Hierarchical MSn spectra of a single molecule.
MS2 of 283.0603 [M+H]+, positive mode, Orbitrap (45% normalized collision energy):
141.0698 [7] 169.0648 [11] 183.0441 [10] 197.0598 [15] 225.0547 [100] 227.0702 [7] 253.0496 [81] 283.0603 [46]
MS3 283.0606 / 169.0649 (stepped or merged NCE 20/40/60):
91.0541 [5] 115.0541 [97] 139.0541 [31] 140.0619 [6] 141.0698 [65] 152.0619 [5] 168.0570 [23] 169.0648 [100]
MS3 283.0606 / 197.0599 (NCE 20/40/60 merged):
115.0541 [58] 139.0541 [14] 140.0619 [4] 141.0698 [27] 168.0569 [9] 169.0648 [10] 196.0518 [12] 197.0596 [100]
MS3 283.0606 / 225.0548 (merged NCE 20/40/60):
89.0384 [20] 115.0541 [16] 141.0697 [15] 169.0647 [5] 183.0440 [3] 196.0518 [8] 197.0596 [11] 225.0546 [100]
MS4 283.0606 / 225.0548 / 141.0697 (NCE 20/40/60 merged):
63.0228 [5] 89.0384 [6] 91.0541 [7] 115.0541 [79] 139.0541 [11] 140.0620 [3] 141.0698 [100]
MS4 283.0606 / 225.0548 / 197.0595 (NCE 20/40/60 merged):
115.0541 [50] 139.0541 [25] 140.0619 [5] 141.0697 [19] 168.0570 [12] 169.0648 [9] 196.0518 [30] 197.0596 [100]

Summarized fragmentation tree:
C16H11O5+, minus C2H2O2 gives C14H9O3+, minus CO gives C13H9O2+
- What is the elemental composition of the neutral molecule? C16H10O5
- NP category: Shikimates and Phenylpropanoids / Isoflavonoids
- Name: Pseudobaptigenin
- Assigned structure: O=c1c(-c2ccc3c(c2)OCO3)coc2cc(O)ccc12
- Where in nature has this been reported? Trifolium pratense, Spatholobus suberectus, Dalbergia spruceana, among others
